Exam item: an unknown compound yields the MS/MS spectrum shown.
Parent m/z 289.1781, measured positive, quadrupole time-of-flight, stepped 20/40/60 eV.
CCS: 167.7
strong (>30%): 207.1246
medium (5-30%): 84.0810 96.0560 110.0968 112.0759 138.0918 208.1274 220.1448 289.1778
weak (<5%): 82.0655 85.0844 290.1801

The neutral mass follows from [M+H]+ as 289.1781 - 1.0073 = 288.1708 Da.
Mass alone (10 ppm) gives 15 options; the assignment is C14H20N6O, error +3.3 ppm, RDBE 8.
Fragment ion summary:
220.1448 C12H18N3O+, loss of C2H3N3
207.1246 C10H15N4O+, loss of C4H6N2
138.0918 C8H12NO+, loss of C6H9N5
96.0560 C4H6N3+, loss of C10H15N3O
84.0810 C5H10N+, loss of C9H11N5O
We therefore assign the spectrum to Cc1cnn(CC2CCCN2C(=O)C(C)n2cncn2)c1, a compound of formula C14H20N6O.
